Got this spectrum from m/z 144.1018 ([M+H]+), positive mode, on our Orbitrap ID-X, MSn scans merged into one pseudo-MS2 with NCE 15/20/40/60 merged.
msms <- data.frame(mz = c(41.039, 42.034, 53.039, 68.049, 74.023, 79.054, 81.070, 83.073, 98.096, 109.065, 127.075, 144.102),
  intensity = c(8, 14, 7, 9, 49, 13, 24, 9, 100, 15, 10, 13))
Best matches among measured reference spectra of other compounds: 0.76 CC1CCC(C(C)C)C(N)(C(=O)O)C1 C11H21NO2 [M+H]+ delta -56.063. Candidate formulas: C7H13NO2 (-0.7 ppm). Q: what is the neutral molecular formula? C7H13NO2. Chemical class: Organic acids and derivatives > Carboxylic acids and derivatives. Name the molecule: C7H13NO2. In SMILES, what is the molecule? CC(C1CC1)C(N)C(=O)O.
